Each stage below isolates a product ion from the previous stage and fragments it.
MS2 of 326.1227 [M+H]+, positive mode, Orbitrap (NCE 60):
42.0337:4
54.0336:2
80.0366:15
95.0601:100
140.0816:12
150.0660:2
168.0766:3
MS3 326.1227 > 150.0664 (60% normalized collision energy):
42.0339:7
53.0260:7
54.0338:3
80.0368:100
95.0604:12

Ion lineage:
C14H15F3N5O+ -(C7H7F3N2)-> C7H8N3O+
Proposed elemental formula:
C14H14F3N5O
In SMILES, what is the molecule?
CN(C)c1cnc(C(=O)N(CC(F)(F)F)c2ccccn2)cn1
